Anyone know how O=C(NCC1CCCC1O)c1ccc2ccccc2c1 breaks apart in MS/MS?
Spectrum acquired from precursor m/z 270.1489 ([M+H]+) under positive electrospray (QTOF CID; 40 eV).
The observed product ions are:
tall (> 30 %): 127.055 155.050
medium (5–30 %): 129.071
short (≤ 5 %): 145.066 81.071
Collision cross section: 240.0
